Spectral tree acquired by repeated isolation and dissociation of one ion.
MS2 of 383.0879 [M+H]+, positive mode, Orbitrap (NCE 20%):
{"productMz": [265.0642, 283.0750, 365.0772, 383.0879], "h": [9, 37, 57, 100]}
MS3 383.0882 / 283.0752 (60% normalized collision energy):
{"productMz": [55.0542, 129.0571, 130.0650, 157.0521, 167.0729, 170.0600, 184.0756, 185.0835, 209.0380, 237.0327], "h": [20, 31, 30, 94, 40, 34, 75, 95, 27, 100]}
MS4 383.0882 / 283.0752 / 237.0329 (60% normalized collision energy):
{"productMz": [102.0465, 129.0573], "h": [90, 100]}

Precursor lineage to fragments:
C14H18F3N2O5S+, minus C2H3F3O gives C12H15N2O4S+, minus C2H6O gives C10H9N2O3S+
1. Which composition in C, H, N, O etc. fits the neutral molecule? C14H17F3N2O5S
2. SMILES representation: NS(=O)(=O)c1ccc(N2CCCC(OCC(F)(F)F)C2)c(C(=O)O)c1
3. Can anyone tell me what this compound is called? 5-sulfamoyl-2-[3-(2,2,2-trifluoroethoxy)piperidin-1-yl]benzoic acid
